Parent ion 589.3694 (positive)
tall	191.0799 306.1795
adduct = [2M+Na]+
formula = C14H25N3O3
fragments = 306.1795 C14H25N3NaO3+; 191.0799 C8H12N2NaO2+
smiles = CC1CN(C(=O)NCC(=O)N2CCCCC2)CC(C)O1
instrument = Bruker timsTOF Pro 2
collision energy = 60 eV
ccs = 249.8
